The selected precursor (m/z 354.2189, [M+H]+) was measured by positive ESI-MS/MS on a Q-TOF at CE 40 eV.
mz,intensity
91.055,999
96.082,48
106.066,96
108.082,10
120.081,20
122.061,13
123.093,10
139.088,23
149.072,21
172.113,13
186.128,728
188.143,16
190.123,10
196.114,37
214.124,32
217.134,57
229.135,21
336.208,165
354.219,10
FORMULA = C21H27N3O2
SMILES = Cc1ccncc1CNC(=O)CC1(O)CCCN(Cc2ccccc2)C1
